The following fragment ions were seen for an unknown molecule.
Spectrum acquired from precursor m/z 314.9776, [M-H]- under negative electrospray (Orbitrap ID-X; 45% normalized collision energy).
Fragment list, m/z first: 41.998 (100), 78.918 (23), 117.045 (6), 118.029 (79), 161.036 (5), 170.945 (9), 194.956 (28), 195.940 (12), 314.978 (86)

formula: C14H9BrN2O2
smiles: O=c1[nH]c2ccccc2c(=O)n1-c1ccc(Br)cc1
